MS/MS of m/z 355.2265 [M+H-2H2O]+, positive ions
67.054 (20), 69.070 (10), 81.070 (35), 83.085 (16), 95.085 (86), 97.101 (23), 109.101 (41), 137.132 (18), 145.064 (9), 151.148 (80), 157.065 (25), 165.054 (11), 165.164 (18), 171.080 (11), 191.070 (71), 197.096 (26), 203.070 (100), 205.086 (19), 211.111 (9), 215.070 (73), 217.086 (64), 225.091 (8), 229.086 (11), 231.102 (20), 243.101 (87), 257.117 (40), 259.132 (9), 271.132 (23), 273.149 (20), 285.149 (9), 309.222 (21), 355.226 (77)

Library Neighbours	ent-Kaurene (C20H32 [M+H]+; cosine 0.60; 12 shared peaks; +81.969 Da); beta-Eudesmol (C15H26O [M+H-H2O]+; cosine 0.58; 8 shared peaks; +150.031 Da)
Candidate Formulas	C21H36F2O2S (-0.1 ppm), C23H34O5 (-0.7 ppm), C24H30N4O (-4.1 ppm); 18 CHNOPSFCl formulas within 5 ppm
Formula	C23H34O5
Fragments	243.101 C15H15O3+, 217.086 C13H13O3+, 215.070 C13H11O3+, 203.070 C12H11O3+, 191.070 C11H11O3+, 151.148 C11H19+, 109.101 C8H13+, 95.085 C7H11+
Groups	carboxylic acid; alcohol; benzene ring
Smiles	C1c2c(cccc2OCC(=O)O)CC2C1CC(O)C2CCC(O)CCCCC
Name	Treprostinil
Instrument	Orbitrap ID-X
Collision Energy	20% (normalized)
